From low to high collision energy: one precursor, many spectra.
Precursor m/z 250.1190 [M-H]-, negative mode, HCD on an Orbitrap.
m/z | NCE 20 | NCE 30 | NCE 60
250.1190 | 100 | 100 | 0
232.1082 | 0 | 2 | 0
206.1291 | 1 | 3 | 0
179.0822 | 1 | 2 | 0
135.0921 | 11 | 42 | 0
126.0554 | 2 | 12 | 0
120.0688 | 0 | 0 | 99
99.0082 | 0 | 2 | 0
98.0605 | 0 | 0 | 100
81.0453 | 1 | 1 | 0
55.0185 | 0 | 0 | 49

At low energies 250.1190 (C12H16N3O3-) dominates the spectrum; 98.0605 (C5H8NO-) does so at high energies.
FRAGMENTS	135.0921 C8H11N2-, 126.0554 C6H8NO2-, 120.0688 C7H8N2-, 98.0605 C5H8NO-, 55.0185 C3H3O-
FORMULA	C12H17N3O3
SMILES	CCN1C(=O)CC(C(=O)O)C1c1cnn(C)c1C
